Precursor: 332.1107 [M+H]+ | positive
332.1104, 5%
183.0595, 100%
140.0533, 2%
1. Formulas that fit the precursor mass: C11H22ClNO8 (+0.1 ppm), C13H21N3O3S2 (+3.0 ppm), C11H23Cl2N3O4 (-9.5 ppm); 62 CHNOPSFCl formulas within 10 ppm
2. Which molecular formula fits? C13H21N3O3S2
3. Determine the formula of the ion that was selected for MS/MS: C13H22N3O3S2+
4. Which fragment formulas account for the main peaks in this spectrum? 183.0595 C8H11N2OS+
5. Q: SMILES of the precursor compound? CCc1cnc(CCNC(=O)N2CCS(=O)(=O)CC2C)s1
6. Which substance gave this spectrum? N-[2-(5-ethyl-1,3-thiazol-2-yl)ethyl]-3-methyl-1,1-dioxo-1lambda6-thiomorpholine-4-carboxamide
7. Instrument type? Bruker timsTOF Pro 2
8. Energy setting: 20 eV
9. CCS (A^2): 171.1
